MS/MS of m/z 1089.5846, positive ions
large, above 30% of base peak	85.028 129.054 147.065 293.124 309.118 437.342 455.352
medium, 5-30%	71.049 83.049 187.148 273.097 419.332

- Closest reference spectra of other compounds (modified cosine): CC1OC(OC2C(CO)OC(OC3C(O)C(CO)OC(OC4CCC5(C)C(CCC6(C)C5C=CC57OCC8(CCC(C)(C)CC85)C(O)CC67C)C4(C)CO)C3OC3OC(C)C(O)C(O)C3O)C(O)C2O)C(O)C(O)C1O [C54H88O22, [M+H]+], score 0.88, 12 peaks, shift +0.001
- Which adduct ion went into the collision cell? [M+H]+
- Provide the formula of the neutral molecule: C54H88O22
- SMILES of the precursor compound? CC1OC(OC2C(OC3CCC4(C)C(CCC5(C)C4C=CC46OCC7(CCC(C)(C)CC74)C(OC4OC(C)C(O)C(O)C4O)CC56C)C3(C)CO)OC(CO)C(O)C2OC2OC(CO)C(O)C(O)C2O)C(O)C(O)C1O
- Instrument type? Orbitrap ID-X, MSn scans merged into one pseudo-MS2
- CE: merged NCE 15/20/40/60
